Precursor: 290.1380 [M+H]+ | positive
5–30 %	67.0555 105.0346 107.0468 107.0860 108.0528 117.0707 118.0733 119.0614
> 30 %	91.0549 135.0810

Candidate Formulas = C16H19NO4 (-2.4 ppm), C9H16FN7O3 (+3.0 ppm), C9H19N7O2S (-4.7 ppm); 22 CHNOPSFCl formulas within 10 ppm
Formula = C16H19NO4
Smiles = CCOc1ccccc1CNC(=O)C1(C(=O)O)CC=CC1
Name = 1-{[(2-ethoxyphenyl)methyl]carbamoyl}cyclopent-3-ene-1-carboxylic acid
Instrument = Bruker timsTOF Pro 2
Collision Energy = 40 eV
Ccs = 163.8
